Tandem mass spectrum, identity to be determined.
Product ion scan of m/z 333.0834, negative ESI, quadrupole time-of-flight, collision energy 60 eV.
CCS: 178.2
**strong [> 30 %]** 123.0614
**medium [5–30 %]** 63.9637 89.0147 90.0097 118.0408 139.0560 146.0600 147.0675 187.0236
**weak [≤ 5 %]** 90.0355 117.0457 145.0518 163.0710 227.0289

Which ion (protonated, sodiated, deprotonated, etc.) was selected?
[M-H]-
Elemental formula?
C15H15FN4O2S
Resolved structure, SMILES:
Cc1cc(S(=O)(=O)Nc2[nH]nc(C3CC3)c2C#N)cc(C)c1F
